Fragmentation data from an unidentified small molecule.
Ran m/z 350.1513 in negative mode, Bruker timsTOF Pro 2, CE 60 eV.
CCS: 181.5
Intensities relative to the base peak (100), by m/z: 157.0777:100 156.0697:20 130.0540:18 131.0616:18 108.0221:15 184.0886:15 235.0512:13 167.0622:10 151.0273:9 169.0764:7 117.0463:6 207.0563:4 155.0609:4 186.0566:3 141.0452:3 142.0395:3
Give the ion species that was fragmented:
[M-H]-
Monoisotopic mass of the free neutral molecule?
351.1583
Which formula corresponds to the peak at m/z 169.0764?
C11H9N2-
Neutral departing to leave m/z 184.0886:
C9H10O3
Top-ranked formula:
C20H21N3O3
Functional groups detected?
amide; methoxy; benzene ring; pyrrolidine; imidazole
Structural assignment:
COc1ccc(OC)c(C(=O)N2CCCC2c2nc3ccccc3[nH]2)c1
